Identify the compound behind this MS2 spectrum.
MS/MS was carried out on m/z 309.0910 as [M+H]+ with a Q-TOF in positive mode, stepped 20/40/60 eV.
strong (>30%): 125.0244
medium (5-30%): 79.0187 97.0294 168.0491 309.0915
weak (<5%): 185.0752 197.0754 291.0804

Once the [M+H]+ adduct is accounted for, M = 309.0910 - 1.0073 = 308.0837 Da.
formula_candidates=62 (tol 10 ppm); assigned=C14H16N2O4S; error=+2.1 ppm; rdbe=8
Reading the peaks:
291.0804 C14H15N2O3S+, loss of water (H2O)
168.0491 C8H10NOS+, loss of C6H7NO3
125.0244 C6H5O3+, loss of C8H12N2OS
97.0294 C5H5O2+, loss of C9H12N2O2S
79.0187 C5H3O+, loss of C9H14N2O3S
Fragment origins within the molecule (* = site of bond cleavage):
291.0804 *C(=O)c1ccc(CNC(=O)c2csc(C(C)(C)C)n2)o1
168.0491 *C(=O)c1csc(C(C)(C)C)n1
125.0244 *Cc1ccc(C(=O)O)o1
97.0294 *C(=O)c1ccc(*)o1
These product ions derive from CC(C)(C)c1nc(C(=O)NCc2ccc(C(=O)O)o2)cs1, molecular formula C14H16N2O4S.
